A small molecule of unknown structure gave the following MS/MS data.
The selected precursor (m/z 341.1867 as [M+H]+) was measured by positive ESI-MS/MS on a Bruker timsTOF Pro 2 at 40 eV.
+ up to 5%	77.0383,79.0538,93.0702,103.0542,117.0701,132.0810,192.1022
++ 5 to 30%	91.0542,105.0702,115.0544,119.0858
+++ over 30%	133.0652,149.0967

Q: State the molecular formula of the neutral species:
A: C20H24N2O3
Q: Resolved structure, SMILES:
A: COc1ccc(C)cc1CCNC(=O)NC1c2ccccc2CC1O
Q: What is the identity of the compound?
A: 3-[(1R,2S)-2-hydroxy-2,3-dihydro-1H-inden-1-yl]-1-[2-(2-methoxy-5-methylphenyl)ethyl]urea
